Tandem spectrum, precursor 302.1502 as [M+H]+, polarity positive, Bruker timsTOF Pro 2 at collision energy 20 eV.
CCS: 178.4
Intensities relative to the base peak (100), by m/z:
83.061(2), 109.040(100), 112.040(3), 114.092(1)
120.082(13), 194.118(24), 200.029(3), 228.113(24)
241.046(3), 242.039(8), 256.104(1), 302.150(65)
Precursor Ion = C16H20N3O3+
Diagnostic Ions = 120.082 = phenylalanine immonium
Formula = C16H19N3O3
Groups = ester, amide, benzene ring, pyrazole
Smiles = C(c1ccccc1)C(NC(=O)c1cn[nH]c1C)C(=O)OCC
